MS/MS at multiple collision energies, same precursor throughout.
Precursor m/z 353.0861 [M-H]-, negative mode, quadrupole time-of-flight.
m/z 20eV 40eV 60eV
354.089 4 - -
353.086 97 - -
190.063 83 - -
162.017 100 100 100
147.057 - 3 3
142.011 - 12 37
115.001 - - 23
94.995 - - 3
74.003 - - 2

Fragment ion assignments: 190.063 C9H8N3O2-; 162.017 C6H3F3NO-; 142.011 C6H2F2NO-
Give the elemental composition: C15H13F3N4O3
Output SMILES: NC(=O)c1ccc(C(=O)NCCOc2ccc(C(F)(F)F)cn2)nc1
